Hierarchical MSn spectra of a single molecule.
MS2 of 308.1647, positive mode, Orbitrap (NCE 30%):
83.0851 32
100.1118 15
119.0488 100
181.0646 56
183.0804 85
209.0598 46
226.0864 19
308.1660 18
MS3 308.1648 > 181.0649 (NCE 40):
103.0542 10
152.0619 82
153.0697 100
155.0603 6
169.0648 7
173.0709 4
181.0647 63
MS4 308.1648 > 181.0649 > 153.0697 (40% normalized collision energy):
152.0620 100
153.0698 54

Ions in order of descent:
C20H22NO2+ -(C7H13NO)-> C13H9O+ -(CO)-> C12H9+
Question: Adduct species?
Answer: [M+H]+
Question: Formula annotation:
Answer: C20H21NO2
Question: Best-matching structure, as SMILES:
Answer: O=C(Cc1coc2ccc3ccccc3c12)NC1CCCCC1
Question: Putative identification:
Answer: N-cyclohexyl-2-naphtho[2,1-b]furan-1-ylacetamide
